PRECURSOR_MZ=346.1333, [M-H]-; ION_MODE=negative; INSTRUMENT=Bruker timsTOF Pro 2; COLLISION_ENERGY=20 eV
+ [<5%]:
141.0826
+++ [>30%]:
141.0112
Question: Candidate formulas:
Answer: C18H22ClN3O2 (+1.5 ppm), C13H23Cl2N7 (+4.0 ppm), C12H23F2NO8 (+4.0 ppm), C14H20F3N5S (+4.1 ppm); 63 CHNOPSFCl formulas within 10 ppm
Question: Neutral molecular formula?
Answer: C18H22ClN3O2
Question: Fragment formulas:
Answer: 141.0112 C7H6ClO-
Question: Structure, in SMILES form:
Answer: Cc1cc(OCCCC(=O)Nc2c3c(nn2C)CCC3)ccc1Cl
Question: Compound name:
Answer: 4-(4-chloro-3-methylphenoxy)-N-{2-methyl-2H,4H,5H,6H-cyclopenta[c]pyrazol-3-yl}butanamide
